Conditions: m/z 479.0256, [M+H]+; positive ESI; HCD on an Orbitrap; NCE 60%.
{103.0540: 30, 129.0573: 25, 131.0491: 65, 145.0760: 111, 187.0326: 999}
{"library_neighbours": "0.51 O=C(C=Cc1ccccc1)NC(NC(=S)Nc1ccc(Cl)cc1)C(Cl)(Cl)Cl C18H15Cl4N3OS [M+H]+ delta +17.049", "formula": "C21H17Cl3N4OS", "rdbe": "14", "name": "salubrinal", "smiles": "O=C(C=Cc1ccccc1)NC(NC(=S)Nc1cccc2cccnc12)C(Cl)(Cl)Cl"}
